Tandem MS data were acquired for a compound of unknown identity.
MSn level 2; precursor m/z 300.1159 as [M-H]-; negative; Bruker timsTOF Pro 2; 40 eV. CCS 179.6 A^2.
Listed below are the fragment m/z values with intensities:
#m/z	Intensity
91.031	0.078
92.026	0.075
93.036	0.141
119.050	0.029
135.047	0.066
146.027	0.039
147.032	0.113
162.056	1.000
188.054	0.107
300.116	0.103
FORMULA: C16H16FN3O2
SMILES: O=C(c1cccc(O)c1)N1CCN(c2cccc(F)n2)CC1
